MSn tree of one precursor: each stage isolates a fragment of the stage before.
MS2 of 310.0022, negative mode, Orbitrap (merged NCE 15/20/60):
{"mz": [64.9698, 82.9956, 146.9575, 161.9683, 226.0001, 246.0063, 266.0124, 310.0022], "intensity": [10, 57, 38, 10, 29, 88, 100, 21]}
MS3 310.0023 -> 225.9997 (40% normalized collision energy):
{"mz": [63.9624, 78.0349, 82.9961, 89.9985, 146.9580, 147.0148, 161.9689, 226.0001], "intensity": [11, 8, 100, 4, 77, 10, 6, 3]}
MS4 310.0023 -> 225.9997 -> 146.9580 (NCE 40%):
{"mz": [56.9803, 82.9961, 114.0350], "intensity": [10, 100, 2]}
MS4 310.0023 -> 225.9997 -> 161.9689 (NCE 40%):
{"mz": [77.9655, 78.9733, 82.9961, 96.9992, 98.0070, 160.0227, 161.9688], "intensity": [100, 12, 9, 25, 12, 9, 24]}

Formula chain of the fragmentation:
C10H10F2NO4S2- -(CH2F2O2)-> C9H8NO2S2- -(C5H5N)-> C4H3O2S2-
C10H10F2NO4S2- -(CH2F2O2)-> C9H8NO2S2- -(C5H4)-> C4H4NO2S2-
What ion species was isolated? [M-H]-. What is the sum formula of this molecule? C10H11F2NO4S2. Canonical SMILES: S(=O)(=O)(c1ccsc1)N1CCC(F)(F)C(C(=O)O)C1.
